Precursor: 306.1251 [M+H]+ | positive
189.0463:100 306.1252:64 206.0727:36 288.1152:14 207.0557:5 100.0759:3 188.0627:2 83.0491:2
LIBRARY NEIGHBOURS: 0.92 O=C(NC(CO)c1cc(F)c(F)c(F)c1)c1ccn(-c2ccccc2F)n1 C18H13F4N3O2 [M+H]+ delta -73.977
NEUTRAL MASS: 305.1176
CANDIDATE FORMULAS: C15H16FN3O3 (+0.8 ppm), C13H21FNO4P (-4.6 ppm), C10H22F2NO5P (-8.3 ppm); 41 CHNOPSFCl formulas within 10 ppm
FORMULA: C15H16FN3O3
FRAGMENTS: 288.1152 C15H15FN3O2+; 207.0557 C13H7N2O+; 206.0727 C10H9FN3O+; 189.0463 C10H6FN2O+; 100.0759 C5H10NO+
SMILES: O=C(NC1CC(O)C(O)C1)c1cc(-c2ccccc2F)n[nH]1
INSTRUMENT: Bruker timsTOF Pro 2
COLLISION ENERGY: 20 eV
CCS: 174.9
